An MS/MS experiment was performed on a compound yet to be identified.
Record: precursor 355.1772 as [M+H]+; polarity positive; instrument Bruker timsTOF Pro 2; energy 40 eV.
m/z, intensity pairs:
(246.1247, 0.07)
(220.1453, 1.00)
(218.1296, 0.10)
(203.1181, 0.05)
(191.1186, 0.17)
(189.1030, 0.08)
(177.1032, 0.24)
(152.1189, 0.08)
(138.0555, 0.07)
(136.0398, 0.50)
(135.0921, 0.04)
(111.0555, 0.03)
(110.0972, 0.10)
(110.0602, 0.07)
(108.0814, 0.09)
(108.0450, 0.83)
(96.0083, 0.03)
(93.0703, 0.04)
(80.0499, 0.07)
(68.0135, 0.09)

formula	C19H22N4O3
groups	amide; pyrrolidine
smiles	O=C(c1conc1C1CC1)N1CC2CCCC2(c2nnc(C3CC3)o2)C1
